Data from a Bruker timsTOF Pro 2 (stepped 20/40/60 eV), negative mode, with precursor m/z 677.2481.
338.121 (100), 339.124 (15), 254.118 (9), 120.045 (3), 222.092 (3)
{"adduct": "[2M-H]-", "formula": "C17H19F2NO4", "fragments": "338.121 C17H18F2NO4-, 254.118 C16H16NO2-", "smiles": "COc1cc(C(=O)O)ccc1CCNC(=O)C1CC2(C1)CC2(F)F", "name": "4-[2-({1,1-difluorospiro[2.3]hexan-5-yl}formamido)ethyl]-3-methoxybenzoic acid"}
